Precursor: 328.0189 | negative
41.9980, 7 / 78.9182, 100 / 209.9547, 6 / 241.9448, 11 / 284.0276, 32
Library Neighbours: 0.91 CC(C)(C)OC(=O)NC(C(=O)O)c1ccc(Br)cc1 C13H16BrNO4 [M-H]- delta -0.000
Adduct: [M-H]-
Formula: C13H16BrNO4
Precursor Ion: C13H15BrNO4-
Smiles: CC(C)(C)OC(=O)NC(C(=O)O)c1ccccc1Br
Instrument: Orbitrap ID-X
Collision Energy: NCE 15%
